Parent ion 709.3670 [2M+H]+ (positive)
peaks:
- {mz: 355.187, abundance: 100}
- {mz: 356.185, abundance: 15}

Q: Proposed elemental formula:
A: C18H22N6O2
Q: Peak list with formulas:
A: 355.187 C18H23N6O2+
Q: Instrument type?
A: Bruker timsTOF Pro 2
Q: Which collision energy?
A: 20 eV
Q: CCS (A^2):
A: 243.0
